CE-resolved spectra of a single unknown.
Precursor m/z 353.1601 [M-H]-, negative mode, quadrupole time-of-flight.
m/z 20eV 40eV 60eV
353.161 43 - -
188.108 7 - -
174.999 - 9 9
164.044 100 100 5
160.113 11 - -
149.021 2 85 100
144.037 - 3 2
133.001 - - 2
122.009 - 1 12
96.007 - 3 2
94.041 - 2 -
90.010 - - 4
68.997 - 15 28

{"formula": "C17H21F3N4O", "smiles": "CC(C)Cc1ccccc1CNC(=O)Nc1cn(C)nc1C(F)(F)F"}
